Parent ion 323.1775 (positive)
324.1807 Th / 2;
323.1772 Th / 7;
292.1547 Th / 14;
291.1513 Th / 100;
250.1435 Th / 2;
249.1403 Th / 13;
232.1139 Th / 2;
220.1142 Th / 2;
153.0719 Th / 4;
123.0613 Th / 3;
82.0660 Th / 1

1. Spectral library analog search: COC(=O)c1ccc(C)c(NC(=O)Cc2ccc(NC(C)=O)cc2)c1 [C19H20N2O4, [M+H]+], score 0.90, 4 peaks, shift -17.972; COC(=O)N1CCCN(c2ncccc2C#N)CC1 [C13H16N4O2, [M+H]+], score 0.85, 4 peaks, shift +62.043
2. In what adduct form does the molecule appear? [M+H]+
3. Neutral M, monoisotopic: 322.1693
4. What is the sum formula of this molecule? C17H23FN2O3
5. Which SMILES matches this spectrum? COCc1cc(CNC(=O)C2(C)CCN(C(C)=O)C2)ccc1F
6. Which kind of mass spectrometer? Bruker timsTOF Pro 2
7. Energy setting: 20 eV
8. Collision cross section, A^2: 164.8
